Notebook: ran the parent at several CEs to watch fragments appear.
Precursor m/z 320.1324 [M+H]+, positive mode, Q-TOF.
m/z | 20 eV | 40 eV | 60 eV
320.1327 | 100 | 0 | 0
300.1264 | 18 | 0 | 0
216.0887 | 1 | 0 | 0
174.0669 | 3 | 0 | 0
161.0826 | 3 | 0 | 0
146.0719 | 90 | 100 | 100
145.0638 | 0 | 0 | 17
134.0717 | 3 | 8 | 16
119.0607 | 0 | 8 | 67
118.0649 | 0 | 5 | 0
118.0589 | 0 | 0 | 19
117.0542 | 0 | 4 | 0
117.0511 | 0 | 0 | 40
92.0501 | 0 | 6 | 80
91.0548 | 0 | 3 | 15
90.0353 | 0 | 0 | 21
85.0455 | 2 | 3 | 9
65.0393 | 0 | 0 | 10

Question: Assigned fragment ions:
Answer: 300.1264 C15H15FN5O+; 134.0717 C7H8N3+; 119.0607 C7H7N2+
Question: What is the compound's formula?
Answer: C15H15F2N5O
Question: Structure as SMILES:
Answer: Cc1cnc2c(cnn2Cc2nc(C3CCC(F)(F)C3)no2)c1
Question: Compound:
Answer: 3-(3,3-difluorocyclopentyl)-5-({5-methyl-1H-pyrazolo[3,4-b]pyridin-1-yl}methyl)-1,2,4-oxadiazole
